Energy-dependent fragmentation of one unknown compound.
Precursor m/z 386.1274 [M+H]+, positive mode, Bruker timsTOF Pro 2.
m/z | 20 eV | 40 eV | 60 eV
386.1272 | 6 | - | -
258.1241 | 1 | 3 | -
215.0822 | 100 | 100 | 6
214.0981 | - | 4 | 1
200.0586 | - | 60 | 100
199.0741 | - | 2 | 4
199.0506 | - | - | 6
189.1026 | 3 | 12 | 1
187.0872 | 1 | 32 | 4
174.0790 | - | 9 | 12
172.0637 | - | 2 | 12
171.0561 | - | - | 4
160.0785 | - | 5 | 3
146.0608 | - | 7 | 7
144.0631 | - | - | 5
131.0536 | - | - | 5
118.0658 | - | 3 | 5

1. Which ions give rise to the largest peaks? 215.0822 C12H11N2O2+; 189.1026 C11H13N2O+; 187.0872 C11H11N2O+
2. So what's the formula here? C20H20ClN3O3
3. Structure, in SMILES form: COc1ccccc1-c1nn(C)cc1C(=O)NCCOc1ccc(Cl)cc1
